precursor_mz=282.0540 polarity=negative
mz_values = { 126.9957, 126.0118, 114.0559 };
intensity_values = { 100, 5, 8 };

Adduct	[M-H]-
Formula	C13H14ClNO4
Precursor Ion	C13H13ClNO4-
Fragments	126.9957 C6H4ClO-, 114.0559 C5H8NO2-
Smiles	O=C(O)C1CCN(C(=O)COc2ccccc2Cl)C1
Name	1-[2-(2-chlorophenoxy)acetyl]pyrrolidine-3-carboxylic acid
Instrument	Bruker timsTOF Pro 2
Collision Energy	40 eV
Ccs	165.2
